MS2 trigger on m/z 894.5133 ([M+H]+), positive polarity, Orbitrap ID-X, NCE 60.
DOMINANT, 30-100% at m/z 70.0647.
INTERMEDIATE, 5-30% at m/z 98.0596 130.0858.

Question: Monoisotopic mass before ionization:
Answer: 893.5051
Question: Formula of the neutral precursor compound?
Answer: C50H67N7O8
Question: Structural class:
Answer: Organic acids and derivatives > Carboxylic acids and derivatives > Amino acids, peptides, and analogues
Question: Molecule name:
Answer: Ombitasvir
Question: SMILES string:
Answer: COC(=O)NC(C(=O)N1CCCC1C(=O)Nc1ccc(C2CCC(c3ccc(NC(=O)C4CCCN4C(=O)C(NC(=O)OC)C(C)C)cc3)N2c2ccc(C(C)(C)C)cc2)cc1)C(C)C
